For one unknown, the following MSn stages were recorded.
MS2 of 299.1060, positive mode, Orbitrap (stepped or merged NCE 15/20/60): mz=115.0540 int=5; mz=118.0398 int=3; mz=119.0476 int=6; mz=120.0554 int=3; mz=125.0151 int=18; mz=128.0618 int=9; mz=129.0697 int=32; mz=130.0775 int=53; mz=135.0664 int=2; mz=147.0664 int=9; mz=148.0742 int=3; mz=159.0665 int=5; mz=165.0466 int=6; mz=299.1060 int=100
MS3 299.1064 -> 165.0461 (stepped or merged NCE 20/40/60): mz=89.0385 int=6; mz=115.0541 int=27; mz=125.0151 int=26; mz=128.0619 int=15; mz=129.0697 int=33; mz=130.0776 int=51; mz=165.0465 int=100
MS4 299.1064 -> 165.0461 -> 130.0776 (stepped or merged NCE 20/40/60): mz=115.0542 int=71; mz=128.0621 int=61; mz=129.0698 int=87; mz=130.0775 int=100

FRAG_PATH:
C16H16ClN4+ -(C6H6N4)-> C10H10Cl+ -(Cl)-> C10H10+
Anyone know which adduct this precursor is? [M+H]+. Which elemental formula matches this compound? C16H15ClN4. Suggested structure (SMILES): n1cnc2[nH]ccc2c1N1CCCC1c1ccc(Cl)cc1.
